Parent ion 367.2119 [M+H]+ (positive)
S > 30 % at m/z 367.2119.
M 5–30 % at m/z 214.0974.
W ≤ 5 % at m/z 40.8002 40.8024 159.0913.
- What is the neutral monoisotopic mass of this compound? 366.2056
- Formulas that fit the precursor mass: C18H32F2O3S (+1.6 ppm), C21H26N4O2 (-2.6 ppm), C14H31FN6S2 (+2.9 ppm), C12H28FN8O2P (-2.9 ppm), C14H31N4O5P (+3.9 ppm); 22 CHNOPSFCl formulas within 5 ppm
- So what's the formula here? C21H26N4O2
- Identify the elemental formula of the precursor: C21H27N4O2+
- What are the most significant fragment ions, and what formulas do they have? 214.0974 C12H12N3O+; 159.0913 C10H11N2+
- Tentative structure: c1nc(C)n(-c2ccccc2)c1CNC(=O)N1CC2CC3CC2C1C3OC
- Which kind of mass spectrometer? Orbitrap ID-X
- CE: NCE 20
